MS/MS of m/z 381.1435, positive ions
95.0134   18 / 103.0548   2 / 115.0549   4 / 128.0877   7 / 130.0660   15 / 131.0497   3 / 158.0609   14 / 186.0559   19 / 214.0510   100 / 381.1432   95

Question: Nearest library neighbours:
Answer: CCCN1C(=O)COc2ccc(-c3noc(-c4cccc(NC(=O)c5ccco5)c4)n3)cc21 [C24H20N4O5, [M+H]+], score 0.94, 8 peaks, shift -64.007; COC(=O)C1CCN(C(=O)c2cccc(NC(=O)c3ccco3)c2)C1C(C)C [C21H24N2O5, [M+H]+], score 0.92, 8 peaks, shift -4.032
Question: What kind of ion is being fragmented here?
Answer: [M+H]+
Question: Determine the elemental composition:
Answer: C19H19F3N2O3
Question: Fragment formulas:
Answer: 214.0510 C12H8NO3+, 131.0497 C9H7O+, 128.0877 C7H11FN+
Question: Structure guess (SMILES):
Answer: c1ccc(NC(=O)c2ccco2)cc1C(=O)N1CCC(C(F)(F)F)C1(C)C
Question: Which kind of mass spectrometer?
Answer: Bruker timsTOF Pro 2
Question: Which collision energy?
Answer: stepped 20/40/60 eV
